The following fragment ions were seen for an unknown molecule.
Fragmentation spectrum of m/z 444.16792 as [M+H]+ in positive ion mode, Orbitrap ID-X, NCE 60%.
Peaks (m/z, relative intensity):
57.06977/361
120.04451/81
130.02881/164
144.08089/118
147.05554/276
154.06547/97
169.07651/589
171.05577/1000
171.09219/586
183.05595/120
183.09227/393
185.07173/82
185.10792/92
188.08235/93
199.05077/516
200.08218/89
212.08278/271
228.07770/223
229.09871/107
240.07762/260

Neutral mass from [M+H]+: 444.16792 - 1.0073 = 443.1606 Da.
Mass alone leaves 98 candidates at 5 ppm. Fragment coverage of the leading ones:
C21H22FN5O5 +0.3 ppm, 100%
C19H24F3N5O2S +0.8 ppm, 100%
C22H26N3O5P -0.8 ppm, 100%
C23H26ClN3O4 -1.2 ppm, 100%
C24H21N5O4 +2.9 ppm, 100%
Result: C24H21N5O4 (+2.9 ppm, RDBE 17). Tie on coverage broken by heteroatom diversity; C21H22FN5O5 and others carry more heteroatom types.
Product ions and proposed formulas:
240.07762 C13H10N3O2+, loss of C11H12N2O2
212.08278 C12H10N3O+, loss of C12H12N2O3
199.05077 C11H7N2O2+, loss of C13H15N3O2
183.09227 C12H11N2+, loss of C12H11N3O4
171.09219 C11H11N2+, loss of C13H11N3O4
171.05577 C10H7N2O+, loss of C14H15N3O3
169.07651 C11H9N2+, loss of C13H13N3O4
147.05554 C8H7N2O+, loss of C16H15N3O3
57.06977 C4H9+, loss of C20H13N5O4; butyl cation
Portions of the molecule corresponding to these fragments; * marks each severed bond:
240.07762 *CC1C(=O)N(C)C(*)c2nc3ccccc3c(=O)n21
199.05077 *OC1(*)c2ccccc2N2C(=O)C(C)NC21
147.05554 *c1nc2ccccc2c(=O)n1*
To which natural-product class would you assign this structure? Alkaloids / Anthranilic acid alkaloids / Quinazoline alkaloids
In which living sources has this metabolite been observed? Aspergillus fischeri
These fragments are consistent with Cottoquinazoline F, C24H21N5O4 (CC1NC2N(C1=O)c1ccccc1C21CC2C(=O)N(C)C(O1)c1nc3ccccc3c(=O)n12).
